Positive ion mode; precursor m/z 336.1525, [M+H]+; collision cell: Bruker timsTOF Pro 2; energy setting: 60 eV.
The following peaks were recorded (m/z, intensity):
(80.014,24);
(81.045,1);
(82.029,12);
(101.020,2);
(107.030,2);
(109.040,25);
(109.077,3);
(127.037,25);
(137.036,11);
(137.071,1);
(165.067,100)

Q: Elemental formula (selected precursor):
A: C17H20F2N3O2+
Q: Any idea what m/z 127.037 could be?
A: C7H5F2+
Q: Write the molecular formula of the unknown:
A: C17H19F2N3O2
Q: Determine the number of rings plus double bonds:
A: 9
Q: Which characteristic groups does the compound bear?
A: amide, benzene ring, pyrazole, aryl fluoride
Q: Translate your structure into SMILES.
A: CCN(Cc1c(F)cccc1F)C(=O)c1nn2c(c1C)OCCC2
Q: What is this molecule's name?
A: N-[(2,6-difluorophenyl)methyl]-N-ethyl-3-methyl-5H,6H,7H-pyrazolo[3,2-b][1,3]oxazine-2-carboxamide
